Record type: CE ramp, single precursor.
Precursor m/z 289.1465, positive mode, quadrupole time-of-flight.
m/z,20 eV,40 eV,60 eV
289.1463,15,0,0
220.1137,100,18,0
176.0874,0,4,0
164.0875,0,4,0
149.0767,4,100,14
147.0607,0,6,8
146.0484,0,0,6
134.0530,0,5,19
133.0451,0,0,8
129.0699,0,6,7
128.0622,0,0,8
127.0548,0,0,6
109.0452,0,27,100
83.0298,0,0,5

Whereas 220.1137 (C13H15FNO+) is the most intense fragment under gentle conditions, 109.0452 (C7H6F+) prevails under harsh ones.
adduct: [M+H]+
formula: C15H17FN4O
smiles: CC1c2cc(F)ccc2CCN1C(=O)CCn1cncn1
name: 1-(7-fluoro-1-methyl-1,2,3,4-tetrahydroisoquinolin-2-yl)-3-(1H-1,2,4-triazol-1-yl)propan-1-one
